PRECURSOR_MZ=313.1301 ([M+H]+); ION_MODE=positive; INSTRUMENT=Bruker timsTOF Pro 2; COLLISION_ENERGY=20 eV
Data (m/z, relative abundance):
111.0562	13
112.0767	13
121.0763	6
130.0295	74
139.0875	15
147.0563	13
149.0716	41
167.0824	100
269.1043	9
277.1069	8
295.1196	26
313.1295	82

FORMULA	C16H16N4O3
SMILES	Cn1cc(OC2COCC2NC(=O)c2ccc(C#N)cc2)cn1
